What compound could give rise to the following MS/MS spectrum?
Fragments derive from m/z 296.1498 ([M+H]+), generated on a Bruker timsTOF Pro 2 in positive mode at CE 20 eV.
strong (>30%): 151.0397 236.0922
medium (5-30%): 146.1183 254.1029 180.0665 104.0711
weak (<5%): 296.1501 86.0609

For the [M+H]+ case the neutral comes to 296.1498 - 1.0073 = 295.1425 Da.
Searched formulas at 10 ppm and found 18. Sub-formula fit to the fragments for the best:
C8H21N7O3S -0.5 ppm, 56%
C15H21NO5 +1.9 ppm, 100%
C13H23F2NO2S +2.6 ppm, 100%
Fragment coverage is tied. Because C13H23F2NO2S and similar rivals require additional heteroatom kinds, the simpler C15H21NO5 is chosen (+1.9 ppm; RDBE 6).
The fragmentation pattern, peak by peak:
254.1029 C12H16NO5+, loss of propene (C3H6)
236.0922 C12H14NO4+, loss of C3H8O
180.0665 C9H10NO3+, loss of C6H12O2
151.0397 C8H7O3+, loss of C7H15NO2
146.1183 C7H16NO2+, loss of C8H6O3
Substructures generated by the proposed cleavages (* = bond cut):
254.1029 *OC(=O)C(C)CNC(=O)c1cc(OC)ccc1O
236.0922 *C(=O)C(C)CNC(=O)c1cc(OC)ccc1O
180.0665 *CNC(=O)c1cc(OC)ccc1O
151.0397 *C(=O)c1cc(OC)ccc1O
We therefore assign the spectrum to COc1ccc(O)c(C(=O)NCC(C)C(=O)OC(C)C)c1, a compound of formula C15H21NO5.
